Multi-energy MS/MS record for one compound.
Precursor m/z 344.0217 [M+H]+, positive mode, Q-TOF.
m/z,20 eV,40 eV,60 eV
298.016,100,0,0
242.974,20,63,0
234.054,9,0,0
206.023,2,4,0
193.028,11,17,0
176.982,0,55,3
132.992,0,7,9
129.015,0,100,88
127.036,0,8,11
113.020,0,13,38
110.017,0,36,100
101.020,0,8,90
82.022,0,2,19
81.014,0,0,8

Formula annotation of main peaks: 298.016 C10H8F4NO3S+, 242.974 C7H3F4O3S+. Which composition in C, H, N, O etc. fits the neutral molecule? C11H9F4NO5S. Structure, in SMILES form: O=C(O)C1CCN1S(=O)(=O)c1c(F)cccc1OC(F)(F)F.
